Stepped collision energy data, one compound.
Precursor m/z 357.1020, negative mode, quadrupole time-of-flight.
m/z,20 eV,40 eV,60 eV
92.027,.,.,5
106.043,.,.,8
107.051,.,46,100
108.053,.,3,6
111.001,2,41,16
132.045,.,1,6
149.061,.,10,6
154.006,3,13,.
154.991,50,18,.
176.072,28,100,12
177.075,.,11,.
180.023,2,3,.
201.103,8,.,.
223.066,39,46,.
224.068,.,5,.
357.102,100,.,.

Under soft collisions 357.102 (C19H18ClN2O3-) leads; under hard collisions 107.051 (C7H7O-) leads.
Precursor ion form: [M-H]-. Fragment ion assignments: 223.066 C11H12ClN2O-, 176.072 C10H10NO2-, 154.006 C7H5ClNO-, 149.061 C9H9O2-, 111.001 C6H4Cl-, 107.051 C7H7O-. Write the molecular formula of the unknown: C19H19ClN2O3. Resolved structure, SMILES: Cc1ccc(C(=O)N2CCN(C(=O)c3ccc(Cl)cc3)CC2)c(O)c1.
